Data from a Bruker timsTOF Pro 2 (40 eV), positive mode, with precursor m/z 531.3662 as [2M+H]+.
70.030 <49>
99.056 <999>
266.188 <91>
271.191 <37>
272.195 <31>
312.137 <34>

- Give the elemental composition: C14H23N3O2
- MS2 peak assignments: 266.188 C14H24N3O2+, 99.056 C4H7N2O+, 70.030 C3H4NO+
- What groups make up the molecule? urea
- Predicted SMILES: CC1CCCC(CCNC(=O)NCc2ccon2)C1
